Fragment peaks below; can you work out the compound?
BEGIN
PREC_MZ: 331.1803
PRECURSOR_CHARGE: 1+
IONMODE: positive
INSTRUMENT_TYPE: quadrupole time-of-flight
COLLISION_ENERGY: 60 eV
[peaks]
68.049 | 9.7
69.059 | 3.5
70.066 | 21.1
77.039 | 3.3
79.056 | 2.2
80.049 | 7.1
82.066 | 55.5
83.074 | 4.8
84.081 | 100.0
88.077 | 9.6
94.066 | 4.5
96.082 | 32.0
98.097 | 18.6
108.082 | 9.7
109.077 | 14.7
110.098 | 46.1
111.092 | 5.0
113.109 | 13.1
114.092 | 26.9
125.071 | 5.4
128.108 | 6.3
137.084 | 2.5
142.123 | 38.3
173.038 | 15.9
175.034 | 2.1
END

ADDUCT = [M+H]+
FORMULA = C14H26N4O3S
GROUPS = methoxy, tertiary amine, sulfonamide, piperidine, pyrazole
SMILES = COCCN1CCCC(NS(=O)(=O)c2c(C)nn(C)c2C)C1
